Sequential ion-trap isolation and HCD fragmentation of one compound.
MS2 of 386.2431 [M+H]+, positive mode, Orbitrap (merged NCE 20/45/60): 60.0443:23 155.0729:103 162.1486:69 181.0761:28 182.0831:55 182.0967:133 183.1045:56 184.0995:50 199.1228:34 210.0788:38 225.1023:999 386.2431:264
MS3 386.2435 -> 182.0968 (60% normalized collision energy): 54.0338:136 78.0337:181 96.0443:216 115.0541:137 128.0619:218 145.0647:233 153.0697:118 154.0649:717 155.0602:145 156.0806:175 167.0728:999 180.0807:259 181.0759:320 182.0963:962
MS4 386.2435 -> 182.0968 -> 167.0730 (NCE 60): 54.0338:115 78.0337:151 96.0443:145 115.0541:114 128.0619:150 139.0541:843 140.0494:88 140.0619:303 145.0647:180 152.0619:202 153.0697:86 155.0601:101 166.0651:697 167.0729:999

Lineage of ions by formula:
C22H32N3O3+ -(C9H20N2O3)-> C13H12N+ -(CH3)-> C12H9N+
FORMULA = C22H31N3O3
SMILES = CC(NC(=O)NC(CO)CC(O)C(C)(C)C)c1ccc(-c2ccncc2)cc1
